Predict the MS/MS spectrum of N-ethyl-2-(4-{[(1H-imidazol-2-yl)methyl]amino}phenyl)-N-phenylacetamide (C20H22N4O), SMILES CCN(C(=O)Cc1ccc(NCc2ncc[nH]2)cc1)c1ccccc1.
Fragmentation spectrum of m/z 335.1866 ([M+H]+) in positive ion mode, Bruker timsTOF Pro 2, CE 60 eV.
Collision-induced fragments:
strong (>30%): 106.0653 [C7H8N+]
medium (5-30%): 77.0388 [C6H5+] 81.0448 [C4H5N2+] 93.0573 [C6H7N+] 94.0651 [C6H8N+] 120.0808 [C8H10N+] 122.0968 [C8H12N+]
weak (<5%): 79.0544 [C6H7+] 120.0444 [C7H6NO+]
CCS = 183.1
